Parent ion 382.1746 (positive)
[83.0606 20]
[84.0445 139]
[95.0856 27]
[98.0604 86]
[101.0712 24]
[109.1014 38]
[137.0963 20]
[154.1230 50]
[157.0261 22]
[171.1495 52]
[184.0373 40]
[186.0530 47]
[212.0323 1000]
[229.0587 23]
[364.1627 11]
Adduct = [M+H]+
Candidate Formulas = C16H24ClN7O2 (-1.8 ppm), C19H22F3N3O2 (+2.4 ppm), C19H28ClN3OS (+8.3 ppm); 80 CHNOPSFCl formulas within 10 ppm
Formula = C19H22F3N3O2
Fragments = 212.0323 C10H5F3NO+; 171.1495 C9H19N2O+; 154.1230 C9H16NO+; 98.0604 C5H8NO+; 84.0445 C4H6NO+
Smiles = O=C(NC1CCC(=O)NC1C(C)(C)C)c1cc2ccc(C(F)(F)F)cc2[nH]1
Instrument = Bruker timsTOF Pro 2
Collision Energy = 40 eV
Ccs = 198.8
